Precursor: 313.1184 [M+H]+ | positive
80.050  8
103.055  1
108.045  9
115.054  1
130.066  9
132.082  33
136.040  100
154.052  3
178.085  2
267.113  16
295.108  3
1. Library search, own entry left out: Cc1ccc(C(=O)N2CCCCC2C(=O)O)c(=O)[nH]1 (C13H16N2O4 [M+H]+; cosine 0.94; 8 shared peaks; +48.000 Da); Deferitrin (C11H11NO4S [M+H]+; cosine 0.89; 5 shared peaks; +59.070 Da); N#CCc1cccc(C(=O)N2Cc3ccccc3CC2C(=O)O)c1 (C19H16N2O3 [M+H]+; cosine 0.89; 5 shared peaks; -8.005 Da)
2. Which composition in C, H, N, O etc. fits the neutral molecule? C17H16N2O4
3. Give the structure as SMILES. Cc1ccc(C(=O)N2Cc3ccccc3CC2C(=O)O)c(=O)[nH]1
4. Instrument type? Bruker timsTOF Pro 2
5. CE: stepped 20/40/60 eV
6. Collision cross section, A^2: 170.8
